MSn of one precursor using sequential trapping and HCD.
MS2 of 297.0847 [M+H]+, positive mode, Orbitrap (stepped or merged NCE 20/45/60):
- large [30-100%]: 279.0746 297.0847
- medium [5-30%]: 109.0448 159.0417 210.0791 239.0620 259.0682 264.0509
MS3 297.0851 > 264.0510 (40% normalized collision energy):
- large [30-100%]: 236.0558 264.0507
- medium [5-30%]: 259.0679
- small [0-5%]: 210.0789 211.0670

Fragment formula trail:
C14H12F3N2O2+ -(CH5O)-> C13H7F3N2O+
1. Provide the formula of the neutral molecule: C14H11F3N2O2
2. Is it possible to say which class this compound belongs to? Benzene and substituted derivatives / Trifluoromethylbenzenes
3. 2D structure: Cc1c(Nc2ncccc2C(=O)O)cccc1C(F)(F)F
4. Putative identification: Flunixin
